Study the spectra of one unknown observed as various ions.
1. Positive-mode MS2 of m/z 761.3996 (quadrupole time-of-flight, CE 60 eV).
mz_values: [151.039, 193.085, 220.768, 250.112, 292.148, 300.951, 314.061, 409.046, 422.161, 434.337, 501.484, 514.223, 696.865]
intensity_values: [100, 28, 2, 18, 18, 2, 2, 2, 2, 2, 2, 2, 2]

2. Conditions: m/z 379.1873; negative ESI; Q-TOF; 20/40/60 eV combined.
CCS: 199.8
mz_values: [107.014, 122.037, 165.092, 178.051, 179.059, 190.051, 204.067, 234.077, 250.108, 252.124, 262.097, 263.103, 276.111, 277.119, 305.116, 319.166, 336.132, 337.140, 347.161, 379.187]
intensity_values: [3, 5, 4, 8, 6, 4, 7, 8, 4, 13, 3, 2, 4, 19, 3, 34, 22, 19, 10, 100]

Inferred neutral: 380.1962 from 761.3996 as [2M+H]+; 380.1946 from 379.1873 as [M-H]-
formula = C19H28N2O6
fragments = from the [M-H]- precursor, 337.140 C16H21N2O6-; 336.132 C16H20N2O6-; 319.166 C17H23N2O4-; 277.119 C14H17N2O4-; 252.124 C13H18NO4-
smiles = COc1cc(C(=O)N2CCOC(CN(C)CC(=O)O)C2)ccc1OC(C)C
name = 2-[({4-[3-methoxy-4-(propan-2-yloxy)benzoyl]morpholin-2-yl}methyl)(methyl)amino]acetic acid
